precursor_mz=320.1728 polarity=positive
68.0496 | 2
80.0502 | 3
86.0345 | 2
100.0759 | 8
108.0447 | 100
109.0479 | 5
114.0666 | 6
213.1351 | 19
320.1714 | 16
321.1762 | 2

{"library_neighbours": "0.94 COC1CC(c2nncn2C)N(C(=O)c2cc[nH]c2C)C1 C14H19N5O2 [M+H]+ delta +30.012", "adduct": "[M+H]+", "formula": "C15H21N5O3", "fragments": "213.1351 C9H17N4O2+, 108.0447 C6H6NO+, 100.0759 C5H10NO+", "groups": "amide, methoxy, pyrrolidine", "smiles": "CCn1c(C2CC(OC)CN2C(=O)c2cc[nH]c2C)n[nH]c1=O", "instrument": "Bruker timsTOF Pro 2", "collision_energy": "20/40/60 eV combined", "ccs": "173.8"}
